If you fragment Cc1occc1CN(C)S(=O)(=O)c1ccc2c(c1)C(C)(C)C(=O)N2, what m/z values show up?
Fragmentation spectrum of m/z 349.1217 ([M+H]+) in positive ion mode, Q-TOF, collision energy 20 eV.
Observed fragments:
{86.060, 38} [C4H8NO+] {97.065, 26} [C6H9O+] {160.074, 23} [C10H10NO+] {160.078, 49} {176.070, 28} {190.062, 22} {224.039, 1000} [C10H10NO3S+] {224.078, 29} {225.070, 26} [C10H13N2O2S+] {226.029, 70} {226.034, 40} {267.082, 188} {349.124, 748} [C17H21N2O4S+].
Ion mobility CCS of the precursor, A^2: 181.2
